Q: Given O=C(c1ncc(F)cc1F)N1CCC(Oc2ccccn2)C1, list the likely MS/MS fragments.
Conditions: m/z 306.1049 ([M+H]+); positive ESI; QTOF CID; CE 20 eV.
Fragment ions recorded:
  Peak m/z  INTENSITY assignment
--------------------------------
   96.0449          7    C5H6NO+
  114.0155          3   C5H2F2N+
  142.0102         33  C6H2F2NO+
  148.0760          7   C9H10NO+
  193.0576          5 C10H7F2N2+
  211.0680        100 C10H9F2N2O+
  306.1053         23 C15H14F2N3O2+
